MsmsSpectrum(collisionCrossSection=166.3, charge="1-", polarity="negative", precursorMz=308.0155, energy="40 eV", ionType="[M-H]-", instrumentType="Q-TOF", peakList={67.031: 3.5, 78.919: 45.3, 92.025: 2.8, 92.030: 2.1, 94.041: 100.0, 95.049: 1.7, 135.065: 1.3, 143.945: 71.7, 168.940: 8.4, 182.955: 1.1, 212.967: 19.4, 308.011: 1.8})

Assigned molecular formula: C11H12BrN5O. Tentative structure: c1c(Br)c[nH]c1C(=O)NCCNc1ncccn1. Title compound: 4-bromo-N-{2-[(pyrimidin-2-yl)amino]ethyl}-1H-pyrrole-2-carboxamide.
